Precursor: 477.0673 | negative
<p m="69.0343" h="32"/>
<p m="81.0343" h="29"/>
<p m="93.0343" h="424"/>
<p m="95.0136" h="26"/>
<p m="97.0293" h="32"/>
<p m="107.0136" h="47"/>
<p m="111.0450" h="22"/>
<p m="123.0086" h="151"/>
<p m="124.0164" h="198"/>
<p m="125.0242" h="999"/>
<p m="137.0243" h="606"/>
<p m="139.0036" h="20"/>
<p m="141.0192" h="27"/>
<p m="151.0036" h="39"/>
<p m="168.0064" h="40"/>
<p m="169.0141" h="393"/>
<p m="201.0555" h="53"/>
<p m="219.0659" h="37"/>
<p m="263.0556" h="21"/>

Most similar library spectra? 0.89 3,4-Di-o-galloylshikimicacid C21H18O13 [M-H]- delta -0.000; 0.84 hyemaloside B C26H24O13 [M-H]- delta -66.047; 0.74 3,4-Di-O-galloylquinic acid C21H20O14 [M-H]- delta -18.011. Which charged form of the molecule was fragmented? [M-H]-. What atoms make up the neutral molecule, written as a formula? C21H18O13. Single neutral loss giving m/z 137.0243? C14H12O10. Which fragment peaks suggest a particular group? 169.0141 = gallate. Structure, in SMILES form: O=C(O)C1=CC(OC(=O)c2cc(O)c(O)c(O)c2)C(O)C(OC(=O)c2cc(O)c(O)c(O)c2)C1. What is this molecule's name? 3,5-Di-O-galloylshikimic acid. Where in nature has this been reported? Castanopsis sieboldii, Castanopsis cuspidata. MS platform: Orbitrap ID-X. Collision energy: 60% (normalized).
